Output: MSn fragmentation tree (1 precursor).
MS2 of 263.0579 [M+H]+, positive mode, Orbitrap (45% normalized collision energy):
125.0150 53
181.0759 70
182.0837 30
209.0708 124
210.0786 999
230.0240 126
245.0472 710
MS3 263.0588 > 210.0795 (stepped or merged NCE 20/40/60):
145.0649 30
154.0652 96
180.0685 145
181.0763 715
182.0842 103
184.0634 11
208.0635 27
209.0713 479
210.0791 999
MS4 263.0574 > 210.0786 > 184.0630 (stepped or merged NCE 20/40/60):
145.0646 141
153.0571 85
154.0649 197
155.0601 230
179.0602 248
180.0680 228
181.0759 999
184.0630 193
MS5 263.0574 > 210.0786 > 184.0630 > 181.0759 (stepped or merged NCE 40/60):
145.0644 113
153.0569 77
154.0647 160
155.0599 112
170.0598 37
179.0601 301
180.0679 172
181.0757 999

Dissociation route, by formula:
C13H12ClN2O2+ -(ClH2O)-> C13H10N2O+ -(C2H2)-> C11H8N2O+
Question: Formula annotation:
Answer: C13H11ClN2O2
Question: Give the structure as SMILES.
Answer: Cc1c(Cl)cccc1Nc1ncccc1C(=O)O
Question: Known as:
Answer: Clonixin
